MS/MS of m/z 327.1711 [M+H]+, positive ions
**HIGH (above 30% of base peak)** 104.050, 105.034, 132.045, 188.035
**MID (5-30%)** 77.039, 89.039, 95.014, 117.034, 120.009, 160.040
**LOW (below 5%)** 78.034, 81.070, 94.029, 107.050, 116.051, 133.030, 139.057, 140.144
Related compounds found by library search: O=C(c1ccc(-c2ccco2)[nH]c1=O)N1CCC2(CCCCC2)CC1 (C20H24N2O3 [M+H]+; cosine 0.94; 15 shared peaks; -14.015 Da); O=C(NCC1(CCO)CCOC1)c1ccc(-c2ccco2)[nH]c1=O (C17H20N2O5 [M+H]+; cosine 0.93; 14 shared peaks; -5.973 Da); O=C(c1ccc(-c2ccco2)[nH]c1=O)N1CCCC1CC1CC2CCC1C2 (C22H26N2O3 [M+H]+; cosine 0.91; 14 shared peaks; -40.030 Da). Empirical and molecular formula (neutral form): C19H22N2O3. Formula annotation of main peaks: 188.035 C10H6NO3+; 105.034 C7H5O+; 104.050 C7H6N+. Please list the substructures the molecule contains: amide; pyridine; pyrrolidine; furan. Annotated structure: CC1CC2CCCCC2N1C(=O)c1ccc(-c2ccco2)[nH]c1=O. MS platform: Bruker timsTOF Pro 2. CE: 60 eV. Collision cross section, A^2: 177.9.
